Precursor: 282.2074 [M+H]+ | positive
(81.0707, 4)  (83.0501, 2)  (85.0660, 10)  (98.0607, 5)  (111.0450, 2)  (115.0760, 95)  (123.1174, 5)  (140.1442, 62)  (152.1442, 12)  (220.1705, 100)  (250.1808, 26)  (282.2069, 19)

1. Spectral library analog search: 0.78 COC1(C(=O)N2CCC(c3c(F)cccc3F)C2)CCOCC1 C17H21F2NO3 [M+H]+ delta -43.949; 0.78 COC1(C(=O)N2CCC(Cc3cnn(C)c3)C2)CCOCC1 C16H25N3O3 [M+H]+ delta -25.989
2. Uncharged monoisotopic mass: 281.1991
3. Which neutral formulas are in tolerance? C16H27NO3 (+3.7 ppm), C14H24FN5 (-5.2 ppm), C11H25F2N5O (-9.2 ppm); 9 CHNOPSFCl formulas within 10 ppm
4. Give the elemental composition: C16H27NO3
5. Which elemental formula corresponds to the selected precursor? C16H28NO3+
6. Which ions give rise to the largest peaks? 250.1808 C15H24NO2+, 220.1705 C14H22NO+, 152.1442 C10H18N+, 140.1442 C9H18N+, 115.0760 C6H11O2+
7. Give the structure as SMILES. COC1(C(=O)NC2CC2C2CCCCC2)CCOCC1
8. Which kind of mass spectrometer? Bruker timsTOF Pro 2
9. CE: 20 eV
10. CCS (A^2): 173.5
